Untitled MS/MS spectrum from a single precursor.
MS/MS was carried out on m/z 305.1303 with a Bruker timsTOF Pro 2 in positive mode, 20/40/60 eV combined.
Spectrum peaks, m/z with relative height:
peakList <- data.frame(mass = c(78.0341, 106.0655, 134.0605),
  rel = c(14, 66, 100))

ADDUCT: [M+H]+
FORMULA: C16H17FN2O3
SMILES: COc1cc(OC)c(NC(=O)CCc2ccccn2)cc1F
